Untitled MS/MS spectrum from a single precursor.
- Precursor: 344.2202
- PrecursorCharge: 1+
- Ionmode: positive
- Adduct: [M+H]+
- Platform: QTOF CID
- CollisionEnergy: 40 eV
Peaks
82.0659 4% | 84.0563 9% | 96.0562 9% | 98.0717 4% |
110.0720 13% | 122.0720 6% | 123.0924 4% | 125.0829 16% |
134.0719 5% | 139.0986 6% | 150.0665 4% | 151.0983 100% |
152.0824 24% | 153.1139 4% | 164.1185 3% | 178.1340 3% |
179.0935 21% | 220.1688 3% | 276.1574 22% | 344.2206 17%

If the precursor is [M+H]+, then M = 344.2202 - 1.0073 = 343.2129 Da.
Candidates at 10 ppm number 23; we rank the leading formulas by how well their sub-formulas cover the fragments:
C15H30N5O2P -2.3 ppm, 100%
C17H25N7O +2.5 ppm, 100%
C16H29N3O5 +6.4 ppm, 95%
C14H26FN7O2 -0.8 ppm, 91%
C14H29N7OS -7.3 ppm, 91%
Result: C17H25N7O (+2.5 ppm, RDBE 9). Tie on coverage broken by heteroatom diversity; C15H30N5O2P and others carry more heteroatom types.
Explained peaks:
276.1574 C12H18N7O+, loss of C5H8
179.0935 C8H11N4O+, loss of C9H15N3
152.0824 C7H10N3O+, loss of C10H16N4
151.0983 C7H11N4+, loss of C10H15N3O
139.0986 C6H11N4+, loss of C11H15N3O
125.0829 C5H9N4+, loss of C12H17N3O
110.0720 C5H8N3+, loss of C12H18N4O
96.0562 C4H6N3+, loss of C13H20N4O
84.0563 C3H6N3+, loss of C14H20N4O
Pieces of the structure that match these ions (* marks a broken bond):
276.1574 *n1ncc(NC(=O)C2Cn3c(C)nnc3CN2C)c1C
179.0935 *C(=O)C1Cn2c(C)nnc2CN1C
151.0983 *C1Cn2c(C)nnc2CN1C
139.0986 *Cn1c(C)nnc1CN(*)C
Record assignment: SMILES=Cc1c(NC(=O)C2Cn3c(C)nnc3CN2C)cnn1C1CCCC1; formula=C17H25N7O
